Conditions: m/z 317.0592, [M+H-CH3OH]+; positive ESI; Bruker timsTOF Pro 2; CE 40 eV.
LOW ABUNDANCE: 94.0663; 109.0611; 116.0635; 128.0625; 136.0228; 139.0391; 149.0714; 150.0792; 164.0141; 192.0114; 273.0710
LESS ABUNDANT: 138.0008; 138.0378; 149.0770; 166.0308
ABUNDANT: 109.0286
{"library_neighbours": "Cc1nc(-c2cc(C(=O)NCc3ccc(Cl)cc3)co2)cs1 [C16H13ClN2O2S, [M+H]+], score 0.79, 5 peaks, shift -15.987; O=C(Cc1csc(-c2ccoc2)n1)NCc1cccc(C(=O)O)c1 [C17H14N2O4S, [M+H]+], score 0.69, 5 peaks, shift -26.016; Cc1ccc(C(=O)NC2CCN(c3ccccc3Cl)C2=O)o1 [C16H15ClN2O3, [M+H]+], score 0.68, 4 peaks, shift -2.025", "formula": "C16H16N2O5S", "fragments": "166.0308 C8H8NOS+, 150.0792 C8H10N2O+, 138.0378 C7H8NS+, 138.0008 C6H4NOS+, 136.0228 C7H6NS+, 109.0286 C6H5O2+, 94.0663 C6H8N+", "smiles": "COC(=O)c1ccsc1N1CCC(NC(=O)c2ccoc2C)C1=O"}
